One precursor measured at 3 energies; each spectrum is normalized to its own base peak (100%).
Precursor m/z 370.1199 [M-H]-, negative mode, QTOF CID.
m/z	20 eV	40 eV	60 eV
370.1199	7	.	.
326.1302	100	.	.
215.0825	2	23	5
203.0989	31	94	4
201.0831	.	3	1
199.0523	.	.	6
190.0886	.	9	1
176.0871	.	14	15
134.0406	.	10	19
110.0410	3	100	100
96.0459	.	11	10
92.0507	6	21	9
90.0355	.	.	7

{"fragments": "326.1302 C18H17FN3O2-; 215.0825 C12H11N2O2-; 203.0989 C12H12FN2-; 96.0459 C5H6NO-; 92.0507 C6H6N-", "formula": "C19H18FN3O4", "smiles": "CC(C)c1c(C(=O)NCc2ccc(C(=O)O)o2)cnn1-c1ccc(F)cc1"}
